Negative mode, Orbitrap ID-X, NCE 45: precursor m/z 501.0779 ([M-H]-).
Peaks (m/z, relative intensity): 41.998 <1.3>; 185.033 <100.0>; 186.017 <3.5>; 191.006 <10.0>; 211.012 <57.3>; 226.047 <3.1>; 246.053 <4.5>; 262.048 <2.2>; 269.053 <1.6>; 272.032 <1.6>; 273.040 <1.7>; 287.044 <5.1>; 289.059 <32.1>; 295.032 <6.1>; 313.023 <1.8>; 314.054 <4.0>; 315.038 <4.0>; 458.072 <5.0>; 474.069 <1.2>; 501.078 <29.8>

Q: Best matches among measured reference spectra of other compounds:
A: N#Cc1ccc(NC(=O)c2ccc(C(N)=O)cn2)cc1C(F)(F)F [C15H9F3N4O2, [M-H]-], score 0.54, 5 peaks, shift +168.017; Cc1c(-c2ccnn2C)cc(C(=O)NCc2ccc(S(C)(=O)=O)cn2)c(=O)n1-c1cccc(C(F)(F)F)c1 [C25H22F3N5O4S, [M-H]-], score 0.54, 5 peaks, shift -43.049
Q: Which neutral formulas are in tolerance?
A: C24H12F6N4O2 (-2.5 ppm), C29H20F2O2S2 (-4.2 ppm), C16H30ClF2O7PS2 (+4.9 ppm); 287 CHNOPSFCl formulas within 5 ppm
Q: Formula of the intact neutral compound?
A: C24H12F6N4O2
Q: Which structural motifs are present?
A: amide; nitrile; benzene ring; trifluoromethyl
Q: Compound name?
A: DJ-V-159
Q: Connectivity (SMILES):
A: c1cc(C(=O)Nc2ccc(C#N)c(C(F)(F)F)c2)cc(C(=O)Nc2ccc(C#N)c(C(F)(F)F)c2)c1
